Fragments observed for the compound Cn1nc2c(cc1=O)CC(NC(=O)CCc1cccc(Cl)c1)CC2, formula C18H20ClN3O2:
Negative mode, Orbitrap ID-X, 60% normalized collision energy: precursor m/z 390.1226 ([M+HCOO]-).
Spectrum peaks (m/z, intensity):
41.998   11 CNO-
44.998   100
146.060   4 C9H8NO-
165.011   3 C9H6ClO-
182.037   14
